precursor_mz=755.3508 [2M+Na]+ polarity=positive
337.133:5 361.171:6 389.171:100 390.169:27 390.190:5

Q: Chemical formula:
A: C19H22N6O2
Q: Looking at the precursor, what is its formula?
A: C38H44N12NaO4+
Q: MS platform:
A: Bruker timsTOF Pro 2
Q: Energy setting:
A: 40 eV
